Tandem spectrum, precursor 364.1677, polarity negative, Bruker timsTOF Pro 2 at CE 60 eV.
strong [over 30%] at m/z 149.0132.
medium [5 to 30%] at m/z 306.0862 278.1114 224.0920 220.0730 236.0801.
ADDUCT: [M-H]-
CANDIDATE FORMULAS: C21H23N3O3 (+2.8 ppm), C12H26F3N3O6 (-6.6 ppm), C18H24F5NO (-7.7 ppm), C14H28FN5OS2 (+8.3 ppm), C11H24ClF4N7 (+8.7 ppm); 53 CHNOPSFCl formulas within 10 ppm
FORMULA: C21H23N3O3
PRECURSOR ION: C21H22N3O3-
FRAGMENTS: 306.0862 C17H12N3O3-
SMILES: CCOc1ccc(OCC)c(NC(=O)c2ccc(Cn3cccn3)cc2)c1
